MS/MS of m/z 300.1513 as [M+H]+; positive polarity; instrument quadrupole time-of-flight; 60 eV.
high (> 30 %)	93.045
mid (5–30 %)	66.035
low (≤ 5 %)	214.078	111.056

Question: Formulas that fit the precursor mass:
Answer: C17H18FN3O (+2.1 ppm), C16H23ClFNO (-4.0 ppm), C12H24F2NO3P (-7.2 ppm), C10H15F2N9 (+7.3 ppm), C14H22FN3OS (-9.2 ppm); 25 CHNOPSFCl formulas within 10 ppm
Question: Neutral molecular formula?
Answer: C17H18FN3O
Question: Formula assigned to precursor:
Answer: C17H19FN3O+
Question: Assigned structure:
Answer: Cc1cnc(C(=O)N(c2ccccc2F)C2CCCC2)cn1
